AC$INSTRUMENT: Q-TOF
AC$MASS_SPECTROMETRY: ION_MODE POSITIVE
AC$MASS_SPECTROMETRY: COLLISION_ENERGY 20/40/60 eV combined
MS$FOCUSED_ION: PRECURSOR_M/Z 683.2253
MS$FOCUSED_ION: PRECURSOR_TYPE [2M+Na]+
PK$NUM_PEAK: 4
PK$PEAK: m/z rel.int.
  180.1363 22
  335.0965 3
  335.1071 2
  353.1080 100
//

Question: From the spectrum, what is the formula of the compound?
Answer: C13H22N4O2S2
Question: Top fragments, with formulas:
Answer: 180.1363 C9H19NNaO+
Question: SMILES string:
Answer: CSc1nsc(NC(=O)N(C)CC2(O)CCCCCC2)n1
